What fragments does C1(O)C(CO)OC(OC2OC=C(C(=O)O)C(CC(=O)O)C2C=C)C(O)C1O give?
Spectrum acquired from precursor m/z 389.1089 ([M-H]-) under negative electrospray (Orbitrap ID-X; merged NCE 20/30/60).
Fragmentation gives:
Abundant (>30%): m/z 59.0136 [C2H3O2-] 69.0343 [C4H5O-] 89.0242 [C3H5O3-] 121.0657 [C8H9O-] 389.1065 [C16H21O11-]
Less abundant (5-30%): m/z 71.0136 [C3H3O2-] 85.0292 [C4H5O2-] 95.0500 [C6H7O-] 101.0242 [C4H5O3-] 106.0421 [C7H6O-] 113.0243 [C5H5O3-] 119.0349 [C4H7O4-] 121.0294 [C7H5O2-] 123.0449 [C7H7O2-] 139.0035 [C6H3O4-] 139.0762 [C8H11O2-] 165.0555 [C9H9O3-] 183.0659 [C9H11O4-] 209.0450 [C10H9O5-] 345.1167
